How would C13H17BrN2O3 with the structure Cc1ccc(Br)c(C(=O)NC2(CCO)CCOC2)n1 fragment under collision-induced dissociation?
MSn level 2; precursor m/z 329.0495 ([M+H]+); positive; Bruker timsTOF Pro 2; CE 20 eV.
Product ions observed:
**intense (> 30 %)** 97.0651 [C6H9O+], 197.9551 [C7H5BrNO+], 214.9818 [C7H8BrN2O+], 311.0393 [C13H16BrN2O2+], 329.0501 [C13H18BrN2O3+]
**moderate (5–30 %)** 114.0918 [C6H12NO+], 115.0757 [C6H11O2+], 196.9709 [C7H6BrN2+]
**faint (≤ 5 %)** 69.0696 [C5H9+], 79.0543 [C6H7+], 169.9599 [C6H5BrN+]
